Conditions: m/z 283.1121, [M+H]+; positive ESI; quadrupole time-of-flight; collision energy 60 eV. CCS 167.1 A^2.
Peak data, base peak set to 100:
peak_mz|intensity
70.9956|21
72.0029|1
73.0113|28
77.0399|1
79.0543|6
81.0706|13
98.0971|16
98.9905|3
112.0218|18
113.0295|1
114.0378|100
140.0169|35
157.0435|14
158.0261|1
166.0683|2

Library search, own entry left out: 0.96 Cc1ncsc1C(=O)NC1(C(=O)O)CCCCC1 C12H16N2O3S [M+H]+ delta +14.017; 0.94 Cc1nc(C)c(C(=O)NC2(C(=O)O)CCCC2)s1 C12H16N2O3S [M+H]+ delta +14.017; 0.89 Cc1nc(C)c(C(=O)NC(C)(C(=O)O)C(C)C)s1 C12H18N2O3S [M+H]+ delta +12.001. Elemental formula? C13H18N2O3S. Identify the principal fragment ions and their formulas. 157.0435 C6H9N2OS+; 140.0169 C6H6NOS+; 114.0378 C5H8NS+; 112.0218 C5H6NS+; 98.0971 C6H12N+; 81.0706 C6H9+; 79.0543 C6H7+. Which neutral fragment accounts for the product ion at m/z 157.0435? C7H10O2. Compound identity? 1-(2,4-dimethyl-1,3-thiazole-5-amido)cyclohexane-1-carboxylic acid. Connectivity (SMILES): Cc1nc(C)c(C(=O)NC2(C(=O)O)CCCCC2)s1.
